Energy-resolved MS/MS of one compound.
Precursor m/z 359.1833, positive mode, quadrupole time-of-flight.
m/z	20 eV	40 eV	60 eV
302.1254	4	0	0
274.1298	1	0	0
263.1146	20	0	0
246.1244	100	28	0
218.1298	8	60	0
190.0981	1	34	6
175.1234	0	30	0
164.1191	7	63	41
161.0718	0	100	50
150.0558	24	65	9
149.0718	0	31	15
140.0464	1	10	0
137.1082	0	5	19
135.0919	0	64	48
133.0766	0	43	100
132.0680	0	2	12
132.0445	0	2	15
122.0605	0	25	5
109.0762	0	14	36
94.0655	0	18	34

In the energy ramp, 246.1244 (C13H16N3O2+) starts as the base peak and 133.0766 (C8H9N2+) ends as it.
ADDUCT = [M+H]+
FORMULA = C17H22N6O3
SMILES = Cc1c(C2C(C(=O)N(C)Cc3ncon3)CC(=O)N2C2CC2)cnn1C
